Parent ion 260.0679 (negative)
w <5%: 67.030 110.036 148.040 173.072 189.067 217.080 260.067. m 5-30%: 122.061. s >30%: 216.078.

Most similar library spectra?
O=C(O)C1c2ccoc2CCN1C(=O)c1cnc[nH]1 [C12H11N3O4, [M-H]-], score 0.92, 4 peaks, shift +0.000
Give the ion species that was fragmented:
[M-H]-
Give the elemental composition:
C12H11N3O4
What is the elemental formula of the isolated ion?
C12H10N3O4-
Neutral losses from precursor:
CO2 (carbon dioxide) to 216.078
Anyone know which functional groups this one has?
carboxylic acid; amide; furan; pyrazole
Which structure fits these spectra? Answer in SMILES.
O=C(O)C1c2ccoc2CCN1C(=O)c1cn[nH]c1
Compound:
5-(1H-pyrazole-4-carbonyl)-4H,5H,6H,7H-furo[3,2-c]pyridine-4-carboxylic acid
Which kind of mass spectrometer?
Bruker timsTOF Pro 2
CE:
20 eV
CCS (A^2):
158.2
